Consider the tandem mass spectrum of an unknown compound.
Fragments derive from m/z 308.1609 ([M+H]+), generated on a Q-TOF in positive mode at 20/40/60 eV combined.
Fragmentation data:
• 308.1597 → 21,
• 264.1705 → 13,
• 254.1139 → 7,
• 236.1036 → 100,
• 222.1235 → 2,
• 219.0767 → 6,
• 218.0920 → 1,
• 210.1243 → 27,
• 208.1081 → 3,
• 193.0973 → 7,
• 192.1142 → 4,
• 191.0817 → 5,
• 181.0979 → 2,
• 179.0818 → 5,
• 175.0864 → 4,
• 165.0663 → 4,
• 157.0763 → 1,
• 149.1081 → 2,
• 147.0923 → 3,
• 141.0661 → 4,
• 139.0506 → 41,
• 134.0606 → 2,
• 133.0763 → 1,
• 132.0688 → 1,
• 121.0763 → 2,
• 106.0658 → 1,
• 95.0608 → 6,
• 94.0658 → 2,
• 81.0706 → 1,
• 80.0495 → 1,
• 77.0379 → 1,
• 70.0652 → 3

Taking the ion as [M+H]+, the neutral mass is 308.1609 - 1.0073 = 307.1536 Da.
Even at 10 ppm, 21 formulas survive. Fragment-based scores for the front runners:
C15H21N3O4 +1.4 ppm, 99%
C13H23F2N3OS +2.1 ppm, 59%
C9H22N7O3P +4.7 ppm, 93%
C15H21N3O4 was retained as the molecular formula: +1.4 ppm, RDBE 7, best fragment agreement.
Peak-by-peak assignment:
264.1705 C14H22N3O2+, loss of carbon dioxide (CO2)
236.1036 C11H14N3O3+, loss of C4H8O
210.1243 C10H16N3O2+, loss of C5H6O2
193.0973 C10H13N2O2+, loss of C5H9NO2
139.0506 C6H7N2O2+, loss of C9H15NO2
Substructure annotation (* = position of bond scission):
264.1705 *c1cc(C2CCCN(C(=O)OCC3CC3)C2)nn1C
236.1036 *C(=O)N1CCCC(c2cc(C(=O)O)n(C)n2)C1
210.1243 *N1CCCC(c2cc(C(=O)O)n(C)n2)C1
193.0973 *CCCC(C*)c1cc(C(=O)O)n(C)n1
We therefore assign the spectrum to Cn1nc(C2CCCN(C(=O)OCC3CC3)C2)cc1C(=O)O, a compound of formula C15H21N3O4.
